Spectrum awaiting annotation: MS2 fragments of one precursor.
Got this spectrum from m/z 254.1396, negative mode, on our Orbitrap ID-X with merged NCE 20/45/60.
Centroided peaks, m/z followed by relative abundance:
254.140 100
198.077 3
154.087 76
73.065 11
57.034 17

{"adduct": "[M-H]-", "formula": "C13H21NO4", "smiles": "CC(C)(C)OC(=O)N1CC2CCC(C1)C2C(=O)O"}
